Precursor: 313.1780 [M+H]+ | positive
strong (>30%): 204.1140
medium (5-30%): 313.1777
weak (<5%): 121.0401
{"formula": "C16H20N6O", "fragments": "204.1140 C11H14N3O+", "name": "4-[(2S)-2-[(4-cyclopropyl-1H-1,2,3-triazol-1-yl)methyl]pyrrolidine-1-carbonyl]-3-methylpyridazine", "smiles": "Cc1nnccc1C(=O)N1CCCC1Cn1cc(C2CC2)nn1", "instrument": "Bruker timsTOF Pro 2", "collision_energy": "20 eV", "ccs": "172.9"}
